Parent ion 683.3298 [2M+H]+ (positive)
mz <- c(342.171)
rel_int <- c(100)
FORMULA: C20H23NO4
FRAGMENTS: 342.171 C20H24NO4+
INSTRUMENT: Bruker timsTOF Pro 2
COLLISION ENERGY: 20 eV
CCS: 264.4
